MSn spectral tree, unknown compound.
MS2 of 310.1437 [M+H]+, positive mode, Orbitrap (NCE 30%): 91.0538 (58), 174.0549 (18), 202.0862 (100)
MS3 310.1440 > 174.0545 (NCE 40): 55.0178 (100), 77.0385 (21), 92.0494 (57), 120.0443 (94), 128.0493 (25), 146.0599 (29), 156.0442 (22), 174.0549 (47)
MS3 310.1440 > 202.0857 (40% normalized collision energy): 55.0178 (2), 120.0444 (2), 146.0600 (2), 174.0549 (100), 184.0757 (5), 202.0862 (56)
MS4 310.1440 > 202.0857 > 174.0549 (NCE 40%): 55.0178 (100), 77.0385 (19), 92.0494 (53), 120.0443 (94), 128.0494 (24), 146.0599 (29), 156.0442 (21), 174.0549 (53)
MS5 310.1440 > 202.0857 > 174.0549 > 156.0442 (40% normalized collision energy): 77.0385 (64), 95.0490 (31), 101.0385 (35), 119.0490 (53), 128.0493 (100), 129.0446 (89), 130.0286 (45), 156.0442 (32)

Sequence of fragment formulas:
C19H20NO3+ -(C9H12O)-> C10H8NO2+
C19H20NO3+ -(C7H8O)-> C12H12NO2+ -(C2H4)-> C10H8NO2+ -(H2O)-> C10H6NO+
Formula	C19H19NO3
Smiles	C(CCc1c(O)[nH]c2ccccc2c1=O)OCc1ccccc1
